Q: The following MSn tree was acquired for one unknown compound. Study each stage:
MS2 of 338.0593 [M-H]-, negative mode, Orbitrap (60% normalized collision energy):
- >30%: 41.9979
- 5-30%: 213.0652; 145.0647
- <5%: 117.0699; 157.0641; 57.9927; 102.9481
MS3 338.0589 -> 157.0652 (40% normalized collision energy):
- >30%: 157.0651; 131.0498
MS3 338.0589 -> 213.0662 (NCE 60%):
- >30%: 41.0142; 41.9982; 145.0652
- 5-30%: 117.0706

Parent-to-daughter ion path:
C17H12N3O3S- -(C6H3N3O2S)-> C11H9O-
{"formula": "C17H13N3O3S", "smiles": "Cc1ccc2c(C)c(C(=O)Nc3nonc3-c3cccs3)oc2c1"}
